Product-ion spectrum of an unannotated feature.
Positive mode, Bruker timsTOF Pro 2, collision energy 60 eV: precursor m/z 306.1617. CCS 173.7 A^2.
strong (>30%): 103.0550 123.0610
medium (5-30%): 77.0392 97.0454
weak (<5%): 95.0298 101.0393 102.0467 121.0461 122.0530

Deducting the [M+H]+ adduct from the precursor gives 306.1617 - 1.0073 = 305.1544 Da.
Of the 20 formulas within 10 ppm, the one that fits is C16H20FN3O2 (+1.5 ppm, RDBE 8).
Working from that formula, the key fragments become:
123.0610 C8H8F+, loss of C8H13N3O2
97.0454 C6H6F+, loss of C10H15N3O2
Q: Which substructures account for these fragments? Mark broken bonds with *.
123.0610 *Cc1cccc(C)c1F
97.0454 *c1cccc(*)c1F
Identification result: (3R,4R)-1-[(2-fluoro-3-methylphenyl)methyl]-4-[(1-methyl-1H-pyrazol-4-yl)oxy]pyrrolidin-3-ol (C16H20FN3O2) with SMILES Cc1cccc(CN2CC(O)C(Oc3cnn(C)c3)C2)c1F.
